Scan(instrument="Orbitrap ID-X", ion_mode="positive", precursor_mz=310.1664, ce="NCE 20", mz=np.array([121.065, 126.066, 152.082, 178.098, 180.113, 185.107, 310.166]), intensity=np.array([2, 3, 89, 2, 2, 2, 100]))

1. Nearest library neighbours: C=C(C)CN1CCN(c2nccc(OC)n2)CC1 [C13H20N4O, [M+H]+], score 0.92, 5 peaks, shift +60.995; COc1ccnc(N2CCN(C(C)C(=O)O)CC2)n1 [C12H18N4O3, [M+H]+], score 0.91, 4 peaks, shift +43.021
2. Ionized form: [M+H]+
3. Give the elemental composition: C17H19N5O
4. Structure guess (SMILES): COc1ccnc(N2CCN(Cc3ccc(C#N)cc3)CC2)n1
